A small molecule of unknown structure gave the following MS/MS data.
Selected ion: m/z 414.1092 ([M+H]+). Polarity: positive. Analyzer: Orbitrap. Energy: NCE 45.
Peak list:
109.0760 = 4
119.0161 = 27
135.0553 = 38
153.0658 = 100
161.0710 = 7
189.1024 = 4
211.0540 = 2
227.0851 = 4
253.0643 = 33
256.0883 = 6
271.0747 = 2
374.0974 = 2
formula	C18H18F3N3O3S
smiles	O=C(Nc1ccccc1C(F)(F)F)c1c2c(nn1C1CCS(=O)(=O)C1)CCC2
